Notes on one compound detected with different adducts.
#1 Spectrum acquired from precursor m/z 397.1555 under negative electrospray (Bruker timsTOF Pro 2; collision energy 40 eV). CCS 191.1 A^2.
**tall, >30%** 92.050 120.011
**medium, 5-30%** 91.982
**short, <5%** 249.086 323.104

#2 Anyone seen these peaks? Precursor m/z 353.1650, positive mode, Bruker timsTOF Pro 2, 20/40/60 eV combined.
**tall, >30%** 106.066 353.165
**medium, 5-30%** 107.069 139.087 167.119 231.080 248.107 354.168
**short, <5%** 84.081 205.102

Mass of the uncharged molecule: 352.1573 from 397.1555 as [M+HCOO]-; 352.1577 from 353.1650 as [M+H]+.
Which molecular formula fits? C16H24N4O3S
What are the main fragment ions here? from the [M+HCOO]- precursor, 120.011 C3H6NO2S-, 92.050 C6H6N-, 91.982 CH2NO2S-
Structure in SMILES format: O=C(NCCc1ccncc1)N1CCCC(N2CCCS2(=O)=O)C1
